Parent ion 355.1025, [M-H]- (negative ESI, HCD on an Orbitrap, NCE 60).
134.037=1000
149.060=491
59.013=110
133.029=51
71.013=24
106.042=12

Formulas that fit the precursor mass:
C12H20Cl2F2N6 (+0.9 ppm), C10H13FN10O4 (-2.1 ppm), C18H17FN4OS (-2.6 ppm), C16H20O9 (-2.7 ppm), C12H17ClN8O3 (-4.0 ppm); 54 CHNOPSFCl formulas within 5 ppm
Molecular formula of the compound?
C16H20O9
Annotated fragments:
149.060 C9H9O2-; 134.037 C8H6O2-; 59.013 C2H3O2-
Classification:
Organic oxygen compounds > Organooxygen compounds > Carbohydrates and carbohydrate conjugates
Present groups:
carboxylic acid, alcohol, methoxy, glycoside, benzene ring
Predicted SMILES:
COc1ccc(C=CC(=O)O)c(OC2OC(CO)C(O)C(O)C2O)c1
Exam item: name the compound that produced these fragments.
2-beta-D-Glucopyranosyloxy-4-methoxy-cis-cinnamic acid
Natural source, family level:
Asteraceae
